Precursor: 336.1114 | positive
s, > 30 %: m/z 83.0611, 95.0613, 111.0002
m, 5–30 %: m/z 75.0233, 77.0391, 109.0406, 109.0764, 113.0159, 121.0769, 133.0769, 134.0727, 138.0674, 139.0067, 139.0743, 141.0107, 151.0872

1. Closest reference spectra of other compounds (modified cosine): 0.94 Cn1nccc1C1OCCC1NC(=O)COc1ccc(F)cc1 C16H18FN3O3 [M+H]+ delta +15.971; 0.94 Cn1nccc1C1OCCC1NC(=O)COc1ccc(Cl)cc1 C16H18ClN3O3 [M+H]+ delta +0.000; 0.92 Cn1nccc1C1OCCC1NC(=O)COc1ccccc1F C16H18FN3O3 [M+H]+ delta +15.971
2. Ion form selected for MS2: [M+H]+
3. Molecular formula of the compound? C16H18ClN3O3
4. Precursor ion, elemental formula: C16H19ClN3O3+
5. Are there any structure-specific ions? 77.0391 = phenyl
6. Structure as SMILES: Clc1cccc(OCC(=O)NC2CCOC2c2ccnn2C)c1
7. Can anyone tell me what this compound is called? 2-(3-chlorophenoxy)-N-[(2S,3S)-2-(1-methyl-1H-pyrazol-5-yl)oxolan-3-yl]acetamide
8. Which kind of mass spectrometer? Bruker timsTOF Pro 2
9. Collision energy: 60 eV
10. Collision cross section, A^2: 176.0
